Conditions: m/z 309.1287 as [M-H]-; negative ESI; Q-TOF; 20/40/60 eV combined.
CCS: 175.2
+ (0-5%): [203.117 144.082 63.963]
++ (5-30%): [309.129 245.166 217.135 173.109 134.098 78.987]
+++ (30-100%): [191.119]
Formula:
C15H22N2O3S
Structure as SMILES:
Cc1cc(C)c(NC(=O)CN2CCS(=O)(=O)CC2)c(C)c1
